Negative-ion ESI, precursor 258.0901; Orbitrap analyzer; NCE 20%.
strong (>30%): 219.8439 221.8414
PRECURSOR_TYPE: [M+Cl]-. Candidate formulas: C10H19F2NS (+0.3 ppm), C12H17NO3 (-0.6 ppm), C7H18ClN5O (+3.2 ppm); 4 CHNOPSFCl formulas within 5 ppm. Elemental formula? C12H17NO3.
